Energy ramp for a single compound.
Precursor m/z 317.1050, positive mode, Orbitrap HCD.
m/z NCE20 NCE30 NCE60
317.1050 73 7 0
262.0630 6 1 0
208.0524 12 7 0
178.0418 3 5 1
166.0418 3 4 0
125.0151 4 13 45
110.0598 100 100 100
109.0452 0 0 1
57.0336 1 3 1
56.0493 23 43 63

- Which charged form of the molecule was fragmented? [M+H]+
- Assign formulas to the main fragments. 208.0524 C11H11ClNO+; 125.0151 C7H6Cl+; 110.0598 C6H8NO+; 56.0493 C3H6N+
- What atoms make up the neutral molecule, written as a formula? C17H17ClN2O2
- Molecule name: 2-(4-chlorophenyl)-1-{3-[(2-methylpyridin-4-yl)oxy]azetidin-1-yl}ethan-1-one
- Annotation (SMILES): Cc1cc(OC2CN(C(=O)Cc3ccc(Cl)cc3)C2)ccn1
